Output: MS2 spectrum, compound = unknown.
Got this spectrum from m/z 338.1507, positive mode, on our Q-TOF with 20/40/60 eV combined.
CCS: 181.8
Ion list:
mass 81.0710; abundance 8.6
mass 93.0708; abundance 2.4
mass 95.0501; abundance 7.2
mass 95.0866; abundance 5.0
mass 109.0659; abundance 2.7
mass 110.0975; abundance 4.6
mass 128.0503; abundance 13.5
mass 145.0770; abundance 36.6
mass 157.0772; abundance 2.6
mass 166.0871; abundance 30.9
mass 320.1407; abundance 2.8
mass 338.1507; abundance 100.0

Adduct [M+H]+ -> M = 338.1507 - 1.0073 = 337.1434 Da
The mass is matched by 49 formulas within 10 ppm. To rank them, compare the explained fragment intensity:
C12H19N9OS +0.3 ppm, 100%
C16H20FN3O4 -1.1 ppm, 100%
C19H19N3O3 +2.3 ppm, 100%
C14H20ClN7O +4.9 ppm, 100%
Tied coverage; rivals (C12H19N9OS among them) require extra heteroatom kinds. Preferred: C19H19N3O3, +2.3 ppm, RDBE 12.
Main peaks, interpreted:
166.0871 C9H12NO2+, loss of C10H8N2O
145.0770 C9H9N2+, loss of C10H11NO3
128.0503 C9H6N+, loss of C10H14N2O3
95.0501 C6H7O+, loss of C13H13N3O2
81.0710 C6H9+, loss of C13H11N3O3
Rough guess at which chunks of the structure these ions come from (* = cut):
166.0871 *CN1C(=O)C2CCCCC2C1=O
145.0770 *Nc1ccc2ccccc2n1
128.0503 *c1ccc2ccccc2n1
81.0710 *C1CCCCC1*
Compound: 2-(1,3-dioxo-octahydro-1H-isoindol-2-yl)-N-(quinolin-2-yl)acetamide. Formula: C19H19N3O3. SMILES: O=C(CN1C(=O)C2CCCCC2C1=O)Nc1ccc2ccccc2n1.
